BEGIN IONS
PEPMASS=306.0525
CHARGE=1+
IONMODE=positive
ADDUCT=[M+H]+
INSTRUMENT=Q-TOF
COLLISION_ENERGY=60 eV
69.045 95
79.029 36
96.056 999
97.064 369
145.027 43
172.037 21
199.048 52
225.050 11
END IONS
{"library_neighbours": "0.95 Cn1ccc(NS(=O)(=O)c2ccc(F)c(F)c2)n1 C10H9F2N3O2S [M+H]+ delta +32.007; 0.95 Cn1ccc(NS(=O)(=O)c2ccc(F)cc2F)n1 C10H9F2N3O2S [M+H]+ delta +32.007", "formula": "C11H10F3N3O2S", "fragments": "145.027 C7H4F3+, 79.029 C4H3N2+, 69.045 C3H5N2+", "rdbe": "7", "smiles": "O=S(=O)(Nc1ccn(C)n1)c1ccc(C(F)(F)F)cc1"}
